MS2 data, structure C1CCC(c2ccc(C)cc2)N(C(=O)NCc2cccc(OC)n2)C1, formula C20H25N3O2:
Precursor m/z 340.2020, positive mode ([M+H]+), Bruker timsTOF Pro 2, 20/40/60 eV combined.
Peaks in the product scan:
abundant, > 30 %:
165.066 [C8H9N2O2+]	122.060 [C7H8NO+]	176.144 [C12H18N+]	105.070 [C8H9+]	119.050
less abundant, 5–30 %:
139.087 [C7H11N2O+]	202.123 [C13H16NO+]	91.055 [C7H7+]
CCS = 183.3
